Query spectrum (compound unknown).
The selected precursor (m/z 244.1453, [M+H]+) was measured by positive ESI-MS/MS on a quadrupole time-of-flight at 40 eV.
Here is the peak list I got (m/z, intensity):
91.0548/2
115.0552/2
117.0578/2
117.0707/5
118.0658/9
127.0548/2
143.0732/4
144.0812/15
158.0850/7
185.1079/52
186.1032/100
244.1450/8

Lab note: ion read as [M+H]+, so M = 244.1453 - 1.0073 = 243.1380 Da.
Mass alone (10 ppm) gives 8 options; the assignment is C14H17N3O, error +3.5 ppm, RDBE 8.
Top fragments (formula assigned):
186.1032 C11H12N3+, loss of C3H6O
185.1079 C12H13N2+, loss of C2H5NO
158.0850 C10H10N2+, loss of C4H8NO
144.0812 C10H10N+, loss of C4H8N2O
143.0732 C10H9N+, loss of C4H9N2O
118.0658 C8H8N+, loss of C6H10N2O
Each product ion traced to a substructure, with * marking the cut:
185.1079 *C(C)c1ccc(-n2ccnc2C)cc1
158.0850 *c1ccc(-n2ccnc2C)cc1
118.0658 *NC(C)c1ccc(*)cc1
The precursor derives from N-{1-[4-(2-methyl-1H-imidazol-1-yl)phenyl]ethyl}acetamide (C14H17N3O), SMILES C(C)(NC(C)=O)c1ccc(-n2ccnc2C)cc1.
